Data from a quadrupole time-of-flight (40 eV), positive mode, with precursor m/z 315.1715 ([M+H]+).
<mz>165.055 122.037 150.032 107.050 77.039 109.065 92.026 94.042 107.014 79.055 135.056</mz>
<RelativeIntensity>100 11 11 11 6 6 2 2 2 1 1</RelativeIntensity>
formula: C18H22N2O3
smiles: COc1ccc(OC)c(C(=O)N2CCC(n3cccc3)CC2)c1
